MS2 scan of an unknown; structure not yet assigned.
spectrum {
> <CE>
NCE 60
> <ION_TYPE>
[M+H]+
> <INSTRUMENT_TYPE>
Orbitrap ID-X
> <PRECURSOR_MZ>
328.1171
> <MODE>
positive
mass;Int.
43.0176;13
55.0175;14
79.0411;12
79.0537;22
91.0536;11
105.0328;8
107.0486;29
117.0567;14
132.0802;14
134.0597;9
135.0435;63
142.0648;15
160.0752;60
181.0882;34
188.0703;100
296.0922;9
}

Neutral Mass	327.1107
Formula	C18H17NO5
Smiles	COC(=O)c1ccc(C)c(NC(=O)C2COc3ccccc3O2)c1
Name	methyl 3-[(2,3-dihydro-1,4-benzodioxin-2-ylcarbonyl)amino]-4-methylbenzoate
